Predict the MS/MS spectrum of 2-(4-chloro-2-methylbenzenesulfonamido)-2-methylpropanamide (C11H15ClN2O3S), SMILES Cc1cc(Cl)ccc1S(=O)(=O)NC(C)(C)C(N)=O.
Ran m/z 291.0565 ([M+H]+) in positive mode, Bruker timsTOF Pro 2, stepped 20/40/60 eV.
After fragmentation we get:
small: 90.046 [C7H6+] 86.060 [C4H8NO+] 153.019
medium: 89.039 [C7H5+] 188.975 188.978 [C7H6ClO2S+] 99.000
large: 125.015 [C7H6Cl+] 246.036 [C10H13ClNO2S+]
Ion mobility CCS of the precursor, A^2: 162.2
